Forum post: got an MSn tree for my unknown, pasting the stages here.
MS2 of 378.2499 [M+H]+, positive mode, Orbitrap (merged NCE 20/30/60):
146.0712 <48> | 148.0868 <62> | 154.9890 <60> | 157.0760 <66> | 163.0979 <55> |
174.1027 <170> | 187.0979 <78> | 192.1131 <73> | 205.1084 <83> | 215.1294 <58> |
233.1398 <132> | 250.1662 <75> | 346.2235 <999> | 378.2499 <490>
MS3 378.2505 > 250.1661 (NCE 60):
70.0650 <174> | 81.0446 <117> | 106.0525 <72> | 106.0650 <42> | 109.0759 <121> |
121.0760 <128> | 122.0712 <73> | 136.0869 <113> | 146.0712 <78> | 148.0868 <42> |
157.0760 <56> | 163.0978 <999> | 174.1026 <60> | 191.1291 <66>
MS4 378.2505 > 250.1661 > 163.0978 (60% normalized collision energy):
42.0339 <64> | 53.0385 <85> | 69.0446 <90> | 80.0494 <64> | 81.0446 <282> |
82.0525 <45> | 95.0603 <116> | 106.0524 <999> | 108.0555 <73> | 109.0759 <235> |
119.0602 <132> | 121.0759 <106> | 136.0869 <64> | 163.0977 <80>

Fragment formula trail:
C19H32N5O3+ -(C7H12O2)-> C12H20N5O+ -(C4H9NO)-> C8H11N4+
Question: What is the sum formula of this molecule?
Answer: C19H31N5O3
Question: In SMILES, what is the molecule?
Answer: CNC(=O)c1nc(C)c(C)c(N2CCC(NCC3(OC)CCOCC3)C2)n1
